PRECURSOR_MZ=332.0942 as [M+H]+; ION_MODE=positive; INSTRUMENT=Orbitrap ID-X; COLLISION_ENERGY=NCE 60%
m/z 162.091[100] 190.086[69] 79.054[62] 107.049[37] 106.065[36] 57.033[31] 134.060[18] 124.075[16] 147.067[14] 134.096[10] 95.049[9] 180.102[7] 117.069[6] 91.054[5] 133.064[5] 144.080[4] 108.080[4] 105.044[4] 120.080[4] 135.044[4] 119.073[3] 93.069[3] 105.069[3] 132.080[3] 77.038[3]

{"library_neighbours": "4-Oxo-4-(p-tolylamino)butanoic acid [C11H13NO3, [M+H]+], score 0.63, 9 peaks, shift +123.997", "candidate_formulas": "C17H17NO4S (-2.7 ppm), C8H16F2N5O5P (+3.7 ppm), C10H17N7O2S2 (-4.8 ppm); 35 CHNOPSFCl formulas within 5 ppm", "formula": "C17H17NO4S", "fragments": "190.086 C11H12NO2+, 162.091 C10H12NO+, 147.067 C9H9NO+, 134.060 C8H8NO+, 124.075 C7H10NO+, 107.049 C7H7O+, 106.065 C7H8N+, 57.033 C3H5O+", "rdbe": "10", "smiles": "CCC(=O)Nc1cc(C(=O)OCC(=O)c2cccs2)ccc1C"}
